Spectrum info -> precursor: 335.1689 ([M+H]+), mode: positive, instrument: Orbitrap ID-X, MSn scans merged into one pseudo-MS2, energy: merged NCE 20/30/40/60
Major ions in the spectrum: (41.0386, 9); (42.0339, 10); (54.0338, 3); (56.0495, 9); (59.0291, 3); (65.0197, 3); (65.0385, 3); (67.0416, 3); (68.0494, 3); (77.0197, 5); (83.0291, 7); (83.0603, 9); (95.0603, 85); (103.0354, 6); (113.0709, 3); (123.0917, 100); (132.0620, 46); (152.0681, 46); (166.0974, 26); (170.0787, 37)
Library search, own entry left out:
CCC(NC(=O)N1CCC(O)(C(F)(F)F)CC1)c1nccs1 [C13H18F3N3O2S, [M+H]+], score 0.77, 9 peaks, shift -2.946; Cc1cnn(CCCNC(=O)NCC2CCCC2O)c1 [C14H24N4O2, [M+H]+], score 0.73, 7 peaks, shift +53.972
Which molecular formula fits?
C14H21F3N4O2
What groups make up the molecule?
alcohol; urea; piperidine; pyrazole; trifluoromethyl
Any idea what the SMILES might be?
Cc1cc(CC(C)NC(=O)N2CCC(O)(C(F)(F)F)CC2)n[nH]1
